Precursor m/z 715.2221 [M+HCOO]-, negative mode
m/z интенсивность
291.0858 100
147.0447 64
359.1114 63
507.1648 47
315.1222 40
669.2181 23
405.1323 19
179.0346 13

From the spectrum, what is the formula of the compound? C34H38O14. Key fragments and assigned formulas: 359.1114 C19H19O7-, 291.0858 C15H15O6-, 147.0447 C9H7O2-. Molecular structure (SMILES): COC(=O)C1=COC(OC2OC(CO)C(O)C(O)C2O)C(=CCOC(=O)C=Cc2ccccc2)C1CC(=O)OCCc1ccc(O)cc1. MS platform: Orbitrap ID-X. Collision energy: NCE 15%.
